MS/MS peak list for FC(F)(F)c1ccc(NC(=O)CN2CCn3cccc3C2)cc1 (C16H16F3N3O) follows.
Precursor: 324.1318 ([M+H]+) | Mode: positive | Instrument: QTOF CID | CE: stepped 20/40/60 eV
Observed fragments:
High	135.092
Mid	106.066 [C7H8N+] / 108.081 [C7H10N+] / 121.077 [C7H9N2+] / 324.133 [C16H17F3N3O+]
Low	82.066 [C5H8N+] / 94.066 [C6H8N+] / 118.065 [C8H8N+] / 163.087 [C9H11N2O+]
